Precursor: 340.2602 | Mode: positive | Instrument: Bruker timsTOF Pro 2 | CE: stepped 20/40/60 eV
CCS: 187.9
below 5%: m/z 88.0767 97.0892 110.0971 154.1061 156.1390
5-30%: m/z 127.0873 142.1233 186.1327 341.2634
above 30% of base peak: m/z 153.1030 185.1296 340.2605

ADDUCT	[M+H]+
CANDIDATE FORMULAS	C18H33N3O3 (+2.2 ppm), C13H34ClN7O (+4.7 ppm), C18H36ClF2N (+7.3 ppm); 13 CHNOPSFCl formulas within 10 ppm
FORMULA	C18H33N3O3
PRECURSOR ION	C18H34N3O3+
SMILES	COCCN1CCCC1CNC(=O)N1CCC2(CCOCC2)CC1
